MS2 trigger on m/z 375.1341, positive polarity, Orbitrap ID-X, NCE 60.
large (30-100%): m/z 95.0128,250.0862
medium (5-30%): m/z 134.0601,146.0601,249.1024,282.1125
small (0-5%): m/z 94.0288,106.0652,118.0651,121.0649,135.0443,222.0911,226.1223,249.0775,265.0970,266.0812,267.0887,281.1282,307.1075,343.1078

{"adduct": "[M+H]+", "neutral_mass": "374.1267", "precursor_ion": "C22H19N2O4+", "fragments": "281.1282 C17H17N2O2+, 250.0862 C16H12NO2+, 249.1024 C16H13N2O+, 95.0128 C5H3O2+", "formula": "C22H18N2O4", "groups": "amide; methoxy; benzene ring; pyridine; furan", "smiles": "COc1ccccc1-c1c(NC(=O)c2ccco2)n(C)c2ccccc2c1=O"}
